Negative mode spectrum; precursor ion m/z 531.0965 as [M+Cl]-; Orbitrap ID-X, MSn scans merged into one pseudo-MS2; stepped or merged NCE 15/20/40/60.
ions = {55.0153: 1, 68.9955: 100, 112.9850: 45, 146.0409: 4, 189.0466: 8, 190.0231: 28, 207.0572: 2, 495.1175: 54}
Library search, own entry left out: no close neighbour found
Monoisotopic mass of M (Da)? 496.1271
Candidate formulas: C24H16F4N6O2 (0.0 ppm), C11H23F6N6O7P (+0.2 ppm), C21H34ClO5PS2 (-0.6 ppm), C14H23F3N4O12 (+1.3 ppm), C13H26F6N4O5S2 (+4.5 ppm); 240 CHNOPSFCl formulas within 5 ppm
What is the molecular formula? C24H16F4N6O2
What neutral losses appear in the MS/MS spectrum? ClH (hydrogen chloride) to 495.1175
Annotation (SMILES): Cc1c(NC(=O)c2cc(C(N)=O)nc3cc(F)ccc23)c(C(F)(F)F)nn1Cc1ccc(C#N)cc1
